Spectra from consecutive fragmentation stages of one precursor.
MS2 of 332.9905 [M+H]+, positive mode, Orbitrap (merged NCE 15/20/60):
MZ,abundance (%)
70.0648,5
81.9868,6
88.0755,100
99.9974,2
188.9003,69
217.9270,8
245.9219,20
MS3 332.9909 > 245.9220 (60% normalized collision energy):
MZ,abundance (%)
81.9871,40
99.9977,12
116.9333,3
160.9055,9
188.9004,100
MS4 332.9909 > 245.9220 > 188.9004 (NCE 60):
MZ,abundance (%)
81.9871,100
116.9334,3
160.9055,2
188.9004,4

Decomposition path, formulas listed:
C11H14BrN2O3S+ -(C4H9NO)-> C7H5BrNO2S+ -(C2H3NO)-> C5H2BrOS+
- So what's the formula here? C11H13BrN2O3S
- Canonical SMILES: O=C(NCC(=O)N1CCOCC1)c1csc(Br)c1
